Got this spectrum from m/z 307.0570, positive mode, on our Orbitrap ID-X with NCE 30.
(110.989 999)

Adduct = [M+H]+
Formula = C14H14N2O2S2
Fragments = 110.989 C5H3OS+
Groups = amide; piperazine; thiophene
Smiles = O=C(c1cccs1)N1CCN(C(=O)c2cccs2)CC1
